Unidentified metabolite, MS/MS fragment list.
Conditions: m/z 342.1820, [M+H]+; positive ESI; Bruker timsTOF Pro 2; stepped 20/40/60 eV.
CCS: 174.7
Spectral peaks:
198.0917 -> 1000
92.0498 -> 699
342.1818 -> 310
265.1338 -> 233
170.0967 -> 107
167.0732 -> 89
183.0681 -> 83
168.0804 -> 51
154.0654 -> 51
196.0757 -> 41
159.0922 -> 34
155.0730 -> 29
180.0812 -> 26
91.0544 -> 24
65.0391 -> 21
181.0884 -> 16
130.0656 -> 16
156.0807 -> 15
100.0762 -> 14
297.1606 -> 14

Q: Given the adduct [M+H]+, what is the neutral mass? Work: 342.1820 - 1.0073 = 341.1747 Da.
Candidates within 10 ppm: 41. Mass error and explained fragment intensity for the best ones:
C10H25FN7O3P +2.0 ppm, 61%
C19H23N3O3 +2.3 ppm, 97%
C12H20FN9O2 +6.8 ppm, 97%
C24H23NO -9.5 ppm, 86%
Result: C19H23N3O3 (+2.3 ppm, RDBE 10). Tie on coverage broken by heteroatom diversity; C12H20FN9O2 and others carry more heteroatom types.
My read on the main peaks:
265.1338 C17H17N2O+, loss of C2H7NO2
198.0917 C13H12NO+, loss of C6H12N2O2
170.0967 C12H12N+, loss of C7H12N2O3
167.0732 C12H9N+, loss of C7H15N2O3
92.0498 C6H6N+, loss of C13H18N2O3
Which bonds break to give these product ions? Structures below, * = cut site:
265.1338 *C1CC(*)N(Cc2ccccc2OCc2cccnc2)C1
198.0917 *Cc1ccccc1OCc1cccnc1
92.0498 *Cc1cccnc1
All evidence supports C19H23N3O3 with the connectivity COC1CC(C(N)=O)N(Cc2ccccc2OCc2cccnc2)C1.
